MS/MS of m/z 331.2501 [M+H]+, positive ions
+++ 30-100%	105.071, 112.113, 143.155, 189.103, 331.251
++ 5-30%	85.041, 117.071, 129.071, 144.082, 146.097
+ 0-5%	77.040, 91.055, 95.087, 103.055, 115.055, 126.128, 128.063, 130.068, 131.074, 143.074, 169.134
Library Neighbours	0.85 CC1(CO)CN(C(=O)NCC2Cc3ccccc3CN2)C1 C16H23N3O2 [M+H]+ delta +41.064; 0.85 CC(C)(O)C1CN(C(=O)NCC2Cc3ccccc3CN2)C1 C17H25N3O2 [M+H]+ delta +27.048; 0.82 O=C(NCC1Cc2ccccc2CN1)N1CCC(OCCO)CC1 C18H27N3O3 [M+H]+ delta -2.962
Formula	C19H30N4O
Fragments	189.103 C11H13N2O+, 143.155 C8H19N2+, 112.113 C7H14N+
Smiles	CNCCC1CCN(C(=O)NCC2Cc3ccccc3CN2)CC1
Instrument	Bruker timsTOF Pro 2
Collision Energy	20/40/60 eV combined
